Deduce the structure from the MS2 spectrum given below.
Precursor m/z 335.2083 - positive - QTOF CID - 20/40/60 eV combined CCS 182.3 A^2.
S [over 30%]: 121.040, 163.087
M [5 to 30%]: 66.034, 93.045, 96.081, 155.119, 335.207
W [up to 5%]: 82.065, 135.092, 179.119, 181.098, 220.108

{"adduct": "[M+H]+", "formula": "C17H26N4O3", "smiles": "CNC(=O)CC1(O)CCCN(C(=O)c2ccc(NC(C)C)nc2)C1"}
